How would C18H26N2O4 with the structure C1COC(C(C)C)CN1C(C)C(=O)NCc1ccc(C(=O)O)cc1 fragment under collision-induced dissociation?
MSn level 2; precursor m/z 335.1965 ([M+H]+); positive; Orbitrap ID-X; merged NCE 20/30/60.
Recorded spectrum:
#m/z,Height [%],Ion
42.034,3,C2H4N+
56.049,2,C3H6N+
70.065,10,C4H8N+
86.096,3,C5H12N+
88.076,2,C4H10NO+
100.075,6,C5H10NO+
113.083,9,C6H11NO+
114.091,6,C6H12NO+
135.044,2,C8H7O2+
156.138,100,C9H18NO+
335.196,20,C18H27N2O4+
